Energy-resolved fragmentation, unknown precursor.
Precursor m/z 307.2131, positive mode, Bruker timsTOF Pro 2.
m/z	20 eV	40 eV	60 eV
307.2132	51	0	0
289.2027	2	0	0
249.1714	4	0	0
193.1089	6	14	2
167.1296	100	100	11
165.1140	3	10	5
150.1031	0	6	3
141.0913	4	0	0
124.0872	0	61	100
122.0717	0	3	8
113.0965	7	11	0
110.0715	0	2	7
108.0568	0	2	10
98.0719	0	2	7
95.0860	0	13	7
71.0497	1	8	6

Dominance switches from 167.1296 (C8H15N4+) to 124.0872 (C6H10N3+) across the collision energy range.
Question: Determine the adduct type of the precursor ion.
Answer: [M+H]+
Question: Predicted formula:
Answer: C16H26N4O2
Question: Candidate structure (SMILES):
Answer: CCC1OCCCC1C(=O)N1CCN(c2cc(C)[nH]n2)CC1
